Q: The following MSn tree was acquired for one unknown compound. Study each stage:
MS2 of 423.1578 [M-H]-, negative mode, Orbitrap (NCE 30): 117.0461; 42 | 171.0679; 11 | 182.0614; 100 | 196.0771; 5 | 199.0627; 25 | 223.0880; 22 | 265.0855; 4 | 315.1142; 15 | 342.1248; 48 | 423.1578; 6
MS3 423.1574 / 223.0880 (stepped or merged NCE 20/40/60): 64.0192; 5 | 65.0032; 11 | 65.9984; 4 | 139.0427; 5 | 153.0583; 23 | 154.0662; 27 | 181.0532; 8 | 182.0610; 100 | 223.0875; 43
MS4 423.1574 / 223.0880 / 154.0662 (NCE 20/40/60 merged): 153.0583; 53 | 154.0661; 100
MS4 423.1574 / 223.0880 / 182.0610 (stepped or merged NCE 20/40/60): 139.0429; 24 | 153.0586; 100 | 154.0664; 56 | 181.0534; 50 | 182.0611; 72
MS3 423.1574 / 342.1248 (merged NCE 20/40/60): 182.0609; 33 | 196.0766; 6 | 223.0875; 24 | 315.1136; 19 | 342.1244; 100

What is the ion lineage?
C24H19N6O2-, minus C10H8N4O gives C14H11N2O-, minus C2H3N gives C12H8NO-
Formula	C24H20N6O2
Smiles	Cc1ccc(-c2cc(C(=O)NCc3nncn3-c3ccccc3)c3c(C)noc3n2)cc1
